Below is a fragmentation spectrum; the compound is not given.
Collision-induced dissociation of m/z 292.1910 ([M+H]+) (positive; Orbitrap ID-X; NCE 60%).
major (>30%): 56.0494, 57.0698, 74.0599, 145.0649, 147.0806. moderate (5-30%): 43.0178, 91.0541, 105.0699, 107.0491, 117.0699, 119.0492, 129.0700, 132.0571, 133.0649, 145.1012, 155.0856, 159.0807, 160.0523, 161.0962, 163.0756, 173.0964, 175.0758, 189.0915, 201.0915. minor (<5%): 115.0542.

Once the [M+H]+ adduct is accounted for, M = 292.1910 - 1.0073 = 291.1837 Da.
Candidate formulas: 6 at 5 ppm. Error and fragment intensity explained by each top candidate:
C17H25NO3 +1.0 ppm, 96%
C10H25N7OS -1.4 ppm, 50%
C14H26FNO4 -3.0 ppm, 42%
C12H26ClN5O +3.9 ppm, 51%
C11H26N5O2P +4.5 ppm, 51%
Going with C17H25NO3 here - most fragments fit it, +1.0 ppm off, RDBE 6.
Product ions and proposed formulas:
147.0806 C10H11O+, loss of C7H15NO2
145.0649 C10H9O+, loss of C7H17NO2
74.0599 C3H8NO+, loss of C14H18O2
57.0698 C4H9+, loss of C13H17NO3; butyl cation
56.0494 C3H6N+, loss of C14H20O3
The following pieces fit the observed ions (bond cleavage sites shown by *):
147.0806 *c1cccc2c1CCCC2=O
145.0649 *c1cccc2c1CCCC2=O
74.0599 *CC(O)CN*
57.0698 *C(C)(C)C
Confirmed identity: Levobunolol, C17H25NO3, CC(C)(C)NCC(O)COc1cccc2c1CCCC2=O
A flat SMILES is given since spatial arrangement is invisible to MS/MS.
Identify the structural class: Benzenoids > Tetralins
